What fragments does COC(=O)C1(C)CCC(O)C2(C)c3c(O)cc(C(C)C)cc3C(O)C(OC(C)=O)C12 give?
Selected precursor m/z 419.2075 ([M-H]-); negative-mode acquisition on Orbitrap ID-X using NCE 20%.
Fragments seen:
strong (>30%): 359.184 419.206
medium (5-30%): 59.013 285.148
